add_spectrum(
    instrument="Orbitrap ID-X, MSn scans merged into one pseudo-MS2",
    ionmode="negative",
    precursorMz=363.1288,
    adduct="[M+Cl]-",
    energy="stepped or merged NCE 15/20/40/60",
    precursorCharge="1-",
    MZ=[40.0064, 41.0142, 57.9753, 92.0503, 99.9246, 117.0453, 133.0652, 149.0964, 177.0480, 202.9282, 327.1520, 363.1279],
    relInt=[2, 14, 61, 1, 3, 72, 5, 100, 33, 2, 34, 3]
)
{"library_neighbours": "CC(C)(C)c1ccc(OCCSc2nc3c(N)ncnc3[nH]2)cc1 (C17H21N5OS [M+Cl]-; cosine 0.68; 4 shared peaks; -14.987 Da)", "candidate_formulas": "C13H27Cl2FN4 (-0.9 ppm), C19H21FN2O2 (+2.1 ppm), C9H22F2N8OS (-3.5 ppm), C11H20N8O4 (-4.1 ppm), C19H24N2OS (-4.7 ppm); 23 CHNOPSFCl formulas within 5 ppm", "formula": "C19H24N2OS", "fragments": "327.1520 C19H23N2OS-, 149.0964 C10H13O-, 133.0652 C9H9O-, 57.9753 CNS-", "rdbe": "9", "smiles": "CC(C)(C)c1ccc(OCCNC(=S)Nc2ccccc2)cc1"}
